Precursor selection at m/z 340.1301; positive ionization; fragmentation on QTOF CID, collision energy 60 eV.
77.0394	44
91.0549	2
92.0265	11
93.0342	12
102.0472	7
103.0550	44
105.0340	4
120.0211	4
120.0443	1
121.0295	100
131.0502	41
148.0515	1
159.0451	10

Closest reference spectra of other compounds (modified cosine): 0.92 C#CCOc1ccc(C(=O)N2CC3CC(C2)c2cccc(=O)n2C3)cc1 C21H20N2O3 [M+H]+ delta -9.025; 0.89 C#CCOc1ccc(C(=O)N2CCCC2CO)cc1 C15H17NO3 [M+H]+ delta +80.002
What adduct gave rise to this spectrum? [M+H]+
Neutral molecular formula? C18H17N3O4
Fingerprint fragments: 105.0340 = benzoyl; 77.0394 = phenyl
Compound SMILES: N1(C(=O)c2ccc(OCC#C)cc2)CCc2[nH]nc(C(=O)OC)c2C1
